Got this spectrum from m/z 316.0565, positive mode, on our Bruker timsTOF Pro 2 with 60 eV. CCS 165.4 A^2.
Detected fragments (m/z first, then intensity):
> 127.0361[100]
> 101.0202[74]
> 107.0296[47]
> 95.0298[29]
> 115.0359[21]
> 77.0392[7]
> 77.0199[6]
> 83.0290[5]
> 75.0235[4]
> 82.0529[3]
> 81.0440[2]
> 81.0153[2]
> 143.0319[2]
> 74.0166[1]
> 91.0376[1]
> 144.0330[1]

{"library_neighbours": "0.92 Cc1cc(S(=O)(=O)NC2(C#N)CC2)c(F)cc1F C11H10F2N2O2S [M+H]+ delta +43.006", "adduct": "[M+H]+", "candidate_formulas": "C12H11F2N3O3S (+1.0 ppm), C6H13F4N3O5S (-6.3 ppm), C9H11Cl2N9 (-7.1 ppm), C18H9N3OS (+8.2 ppm), C10H19ClNO4PS (+9.9 ppm); 74 CHNOPSFCl formulas within 10 ppm", "formula": "C12H11F2N3O3S", "fragments": "127.0361 C7H5F2+; 115.0359 C6H5F2+; 107.0296 C7H4F+", "groups": "sulfonamide, benzene ring, aryl fluoride", "name": "N-(5-cyclopropyl-1,3,4-oxadiazol-2-yl)-2,5-difluoro-4-methylbenzene-1-sulfonamide", "smiles": "Cc1cc(F)c(S(=O)(=O)Nc2nnc(C3CC3)o2)cc1F"}
